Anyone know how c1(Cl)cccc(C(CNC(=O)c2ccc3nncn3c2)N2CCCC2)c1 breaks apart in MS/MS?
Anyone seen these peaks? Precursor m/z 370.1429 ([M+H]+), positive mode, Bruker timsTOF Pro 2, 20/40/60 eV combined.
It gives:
72.0810	15
91.0293	7
118.0400	4
119.0243	22
146.0354	100
299.0700	40
370.1433	23
CCS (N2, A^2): 193.3
